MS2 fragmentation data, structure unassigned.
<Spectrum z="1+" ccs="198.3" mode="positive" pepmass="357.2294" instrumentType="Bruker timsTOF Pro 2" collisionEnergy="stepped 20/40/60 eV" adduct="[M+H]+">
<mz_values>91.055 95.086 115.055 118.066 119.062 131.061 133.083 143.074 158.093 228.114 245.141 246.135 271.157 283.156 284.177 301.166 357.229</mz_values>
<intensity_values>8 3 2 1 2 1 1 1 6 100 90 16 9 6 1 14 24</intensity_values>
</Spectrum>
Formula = C20H28N4O2
Smiles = Cc1nc(C(=O)NC2CCOC(C)(C)C2)nn1-c1ccccc1C(C)C
